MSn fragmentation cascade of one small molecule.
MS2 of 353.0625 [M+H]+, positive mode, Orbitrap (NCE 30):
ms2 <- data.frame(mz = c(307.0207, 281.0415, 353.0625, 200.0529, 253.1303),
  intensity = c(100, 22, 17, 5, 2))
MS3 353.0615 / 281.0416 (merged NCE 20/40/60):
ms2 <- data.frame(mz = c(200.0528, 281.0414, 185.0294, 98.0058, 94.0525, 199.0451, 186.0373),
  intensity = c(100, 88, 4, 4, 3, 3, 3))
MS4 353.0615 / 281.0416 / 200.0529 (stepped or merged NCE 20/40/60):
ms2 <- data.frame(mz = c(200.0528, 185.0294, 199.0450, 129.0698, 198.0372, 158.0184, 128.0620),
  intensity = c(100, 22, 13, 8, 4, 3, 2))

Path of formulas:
C15H17N2O4S2+, minus C3H4O2 gives C12H13N2O2S2+, minus H3NO2S gives C12H10NS+
Formula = C15H16N2O4S2
Smiles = n1ccc(Sc2cccc(C)c2)c(S(=O)(=O)NC(=O)OCC)c1
Name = ethyl {4-[(3-methylphenyl)sulfanyl]-3-pyridinyl}sulfonylcarbamate
